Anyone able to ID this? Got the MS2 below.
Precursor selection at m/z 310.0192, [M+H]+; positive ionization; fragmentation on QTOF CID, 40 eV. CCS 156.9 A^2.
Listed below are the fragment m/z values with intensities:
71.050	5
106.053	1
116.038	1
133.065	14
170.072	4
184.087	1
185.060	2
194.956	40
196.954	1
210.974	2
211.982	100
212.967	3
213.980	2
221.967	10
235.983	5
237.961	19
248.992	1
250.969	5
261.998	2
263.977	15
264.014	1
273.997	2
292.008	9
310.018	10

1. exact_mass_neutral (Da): 309.0113
2. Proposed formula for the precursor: C12H13BrN3O2+
3. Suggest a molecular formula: C12H12BrN3O2
4. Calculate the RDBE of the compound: 8
5. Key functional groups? amide; pyridine; aryl bromide
6. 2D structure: O=C(Nc1ncc2[nH]ccc2c1Br)C1CCCO1
